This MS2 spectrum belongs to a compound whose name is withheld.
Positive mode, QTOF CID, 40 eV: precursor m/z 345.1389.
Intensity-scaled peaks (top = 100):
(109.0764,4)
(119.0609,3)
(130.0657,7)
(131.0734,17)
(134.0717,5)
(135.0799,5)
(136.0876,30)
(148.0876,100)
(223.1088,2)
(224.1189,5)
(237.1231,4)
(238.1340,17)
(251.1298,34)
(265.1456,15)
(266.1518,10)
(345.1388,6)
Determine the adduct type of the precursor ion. [M+H]+
Calculate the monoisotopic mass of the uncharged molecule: 344.1307
What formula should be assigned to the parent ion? C17H21N4O2S+
Determine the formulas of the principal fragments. 266.1518 C16H18N4+; 265.1456 C16H17N4+; 251.1298 C15H15N4+; 238.1340 C15H16N3+; 148.0876 C8H10N3+; 136.0876 C7H10N3+; 131.0734 C9H9N+; 130.0657 C9H8N+
Can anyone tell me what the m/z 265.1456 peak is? C16H17N4+
Neutral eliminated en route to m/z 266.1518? CH3O2S
Which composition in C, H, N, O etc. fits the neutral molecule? C17H20N4O2S
Total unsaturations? 10
Substructure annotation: aniline nitrogen, sulfonamide, benzene ring, pyrimidine
Assigned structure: CS(=O)(=O)N1CCN(c2ccnc(C3CC3)n2)Cc2ccccc21
Putative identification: 4-(2-cyclopropylpyrimidin-4-yl)-1-methanesulfonyl-2,3,4,5-tetrahydro-1H-1,4-benzodiazepine
